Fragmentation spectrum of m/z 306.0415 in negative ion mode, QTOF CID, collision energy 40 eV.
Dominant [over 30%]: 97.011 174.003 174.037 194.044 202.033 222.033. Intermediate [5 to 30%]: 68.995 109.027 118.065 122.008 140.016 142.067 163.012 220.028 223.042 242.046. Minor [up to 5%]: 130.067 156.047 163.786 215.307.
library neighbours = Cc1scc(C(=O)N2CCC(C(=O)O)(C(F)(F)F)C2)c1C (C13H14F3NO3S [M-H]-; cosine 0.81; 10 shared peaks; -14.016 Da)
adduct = [M-H]-
candidate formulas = C10H14F5NS2 (0.0 ppm), C12H12F3NO3S (-0.7 ppm), C9H19ClFNO3S2 (+2.9 ppm), C7H11Cl2N9O (+7.9 ppm), C7H10ClF4N5O2 (+9.3 ppm); 66 CHNOPSFCl formulas within 10 ppm
formula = C12H12F3NO3S
precursor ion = C12H11F3NO3S-
fragments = 223.042 C11H11O3S-, 202.033 C11H8NOS-, 174.037 C7H6F2NO2-
groups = carboxylic acid; amide; pyrrolidine; thiophene; trifluoromethyl
smiles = Cc1cscc1C(=O)N1CCC(C(=O)O)(C(F)(F)F)C1
